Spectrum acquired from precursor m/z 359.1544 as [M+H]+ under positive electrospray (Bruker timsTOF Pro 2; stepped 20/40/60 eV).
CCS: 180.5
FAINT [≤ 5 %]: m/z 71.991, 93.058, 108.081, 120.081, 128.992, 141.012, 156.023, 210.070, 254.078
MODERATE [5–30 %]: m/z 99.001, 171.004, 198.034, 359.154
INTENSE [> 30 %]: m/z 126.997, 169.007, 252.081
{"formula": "C18H22N4O2S", "fragments": "252.081 C11H14N3O2S+; 169.007 C6H5N2O2S+; 126.997 C4H3N2OS+", "name": "N-(4-{4-[methyl(phenyl)amino]piperidine-1-carbonyl}-1,3-thiazol-2-yl)acetamide", "smiles": "CC(=O)Nc1nc(C(=O)N2CCC(N(C)c3ccccc3)CC2)cs1"}
